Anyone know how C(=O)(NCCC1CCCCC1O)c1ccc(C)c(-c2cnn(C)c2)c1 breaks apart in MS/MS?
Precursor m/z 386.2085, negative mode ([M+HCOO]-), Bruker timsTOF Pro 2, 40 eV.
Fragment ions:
**medium (5–30 %)** 171.094 [C11H11N2-]	322.193 [C20H24N3O-]	338.183
**strong (> 30 %)** 214.099 [C12H12N3O-]	340.202 [C20H26N3O2-]
Ion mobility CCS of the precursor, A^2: 196.8
